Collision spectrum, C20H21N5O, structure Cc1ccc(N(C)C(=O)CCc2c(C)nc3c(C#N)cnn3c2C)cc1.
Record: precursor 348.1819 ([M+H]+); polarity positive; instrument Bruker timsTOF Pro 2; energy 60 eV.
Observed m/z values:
94.0657=19
106.0655=10
107.0736=20
117.0448=7
131.0608=10
133.0515=21
158.0715=10
185.0829=100
